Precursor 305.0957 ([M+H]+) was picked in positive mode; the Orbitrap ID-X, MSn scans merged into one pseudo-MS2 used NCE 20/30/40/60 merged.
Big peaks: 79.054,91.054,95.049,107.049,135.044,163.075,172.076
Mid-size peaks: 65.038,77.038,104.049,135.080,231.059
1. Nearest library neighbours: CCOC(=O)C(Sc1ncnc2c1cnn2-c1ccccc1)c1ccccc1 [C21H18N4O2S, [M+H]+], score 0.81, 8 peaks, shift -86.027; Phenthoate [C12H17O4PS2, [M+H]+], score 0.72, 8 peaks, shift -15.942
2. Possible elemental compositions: C15H16N2O3S (+0.9 ppm), C16H9FN6 (+3.8 ppm), C9H17N6O2PS (+4.2 ppm), C12H23ClF2S2 (-4.5 ppm); 30 CHNOPSFCl formulas within 5 ppm
3. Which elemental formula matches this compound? C15H16N2O3S
4. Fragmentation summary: 163.075 C10H11O2+, 107.049 C7H7O+, 79.054 C6H7+
5. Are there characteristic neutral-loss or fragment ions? 91.054 = benzyl/tropylium, 77.038 = phenyl
6. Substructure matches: ester, thioether, benzene ring, pyrimidine
7. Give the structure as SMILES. CCOC(=O)C(Sc1nc(=O)cc(C)[nH]1)c1ccccc1
8. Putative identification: ETHYL 2-[(4-HYDROXY-6-METHYLPYRIMIDIN-2-YL)SULFANYL]-2-PHENYLACETATE
